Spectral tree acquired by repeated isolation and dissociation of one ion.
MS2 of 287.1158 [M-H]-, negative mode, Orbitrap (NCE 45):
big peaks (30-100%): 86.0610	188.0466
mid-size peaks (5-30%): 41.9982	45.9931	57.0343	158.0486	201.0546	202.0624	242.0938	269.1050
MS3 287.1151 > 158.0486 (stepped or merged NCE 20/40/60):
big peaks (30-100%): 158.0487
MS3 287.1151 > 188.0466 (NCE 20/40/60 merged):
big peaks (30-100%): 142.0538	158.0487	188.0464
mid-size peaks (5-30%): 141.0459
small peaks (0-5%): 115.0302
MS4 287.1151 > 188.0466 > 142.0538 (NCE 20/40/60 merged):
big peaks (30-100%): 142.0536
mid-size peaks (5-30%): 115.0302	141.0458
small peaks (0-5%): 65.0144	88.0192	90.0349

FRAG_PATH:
C14H15N4O3- -(C5H9N2O2)-> C9H6N2O-
C14H15N4O3- -(C5H9NO)-> C9H6N3O2- -(NO2)-> C9H6N2-
Question: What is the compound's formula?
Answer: C14H16N4O3
Question: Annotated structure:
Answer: c1cc(NCC(C)(C)C(N)=O)c2cccc([N+](=O)[O-])c2n1
